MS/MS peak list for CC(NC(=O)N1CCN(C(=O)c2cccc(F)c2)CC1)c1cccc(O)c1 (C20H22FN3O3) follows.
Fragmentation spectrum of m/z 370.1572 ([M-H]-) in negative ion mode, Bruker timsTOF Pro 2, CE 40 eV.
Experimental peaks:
Major (above 30% of base peak): 119.0499 [C8H7O-],207.0954 [C11H12FN2O-] | Moderate (5-30%): 95.0297 [C6H4F-],134.0630 | Minor (below 5%): 111.0568 [C5H7N2O-],137.1066 [C8H13N2-],152.0527 [C8H7FNO-],164.0537
Collision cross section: 184.9
